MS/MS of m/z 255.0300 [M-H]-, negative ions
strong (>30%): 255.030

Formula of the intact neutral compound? C14H8O5
MS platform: Orbitrap ID-X
Which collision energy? NCE 20%
